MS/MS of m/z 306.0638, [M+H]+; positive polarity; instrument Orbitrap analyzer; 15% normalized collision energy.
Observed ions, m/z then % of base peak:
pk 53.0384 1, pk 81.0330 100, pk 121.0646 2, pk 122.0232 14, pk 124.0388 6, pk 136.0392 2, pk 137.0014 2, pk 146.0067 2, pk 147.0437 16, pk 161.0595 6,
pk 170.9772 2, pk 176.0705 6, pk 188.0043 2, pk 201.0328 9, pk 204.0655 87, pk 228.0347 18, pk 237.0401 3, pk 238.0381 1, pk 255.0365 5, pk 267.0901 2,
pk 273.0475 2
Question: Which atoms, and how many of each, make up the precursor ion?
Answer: C14H13ClN3O3+
Question: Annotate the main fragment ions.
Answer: 204.0655 C11H10NO3+, 176.0705 C10H10NO2+, 124.0388 C6H6NO2+, 122.0232 C6H4NO2+, 81.0330 C5H5O+
Question: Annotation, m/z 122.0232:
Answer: C6H4NO2+
Question: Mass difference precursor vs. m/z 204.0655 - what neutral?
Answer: C3H3ClN2
Question: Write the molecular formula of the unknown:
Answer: C14H12ClN3O3
Question: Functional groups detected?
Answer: amide; furan; pyrazole; aryl chloride
Question: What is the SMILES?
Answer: O=C(NCc1ccco1)c1ccc(Cn2cc(Cl)cn2)o1
